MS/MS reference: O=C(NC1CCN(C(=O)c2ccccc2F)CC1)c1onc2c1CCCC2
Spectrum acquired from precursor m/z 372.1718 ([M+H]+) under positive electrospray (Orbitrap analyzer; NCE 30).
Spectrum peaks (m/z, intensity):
Ion m/z | 84.0805 | 123.0238 | 152.0504 | 197.0267 | 206.0977 | 372.1720
INTENSITY | 2 | 100 | 3 | 6 | 40 | 4
